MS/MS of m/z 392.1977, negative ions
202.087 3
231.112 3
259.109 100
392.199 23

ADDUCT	[M-H]-
FORMULA	C23H27N3O3
SMILES	CCc1ccccc1N1CC(C(=O)Nc2ccc(CC(=O)N(C)C)cc2)CC1=O
INSTRUMENT	Bruker timsTOF Pro 2
COLLISION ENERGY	20 eV
CCS	220.4
